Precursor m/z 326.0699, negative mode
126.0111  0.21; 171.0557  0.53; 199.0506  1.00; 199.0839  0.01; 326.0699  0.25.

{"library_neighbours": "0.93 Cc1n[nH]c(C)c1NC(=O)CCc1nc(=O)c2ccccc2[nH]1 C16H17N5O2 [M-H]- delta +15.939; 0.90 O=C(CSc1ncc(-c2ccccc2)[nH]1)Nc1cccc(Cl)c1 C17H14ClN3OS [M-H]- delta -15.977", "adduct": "[M-H]-", "formula": "C17H14ClN3O2", "groups": "amide, benzene ring, pyrimidine, aryl chloride", "smiles": "O=C(CCc1nc(=O)c2ccccc2[nH]1)Nc1cccc(Cl)c1", "instrument": "Orbitrap ID-X", "collision_energy": "merged NCE 20/30/60"}
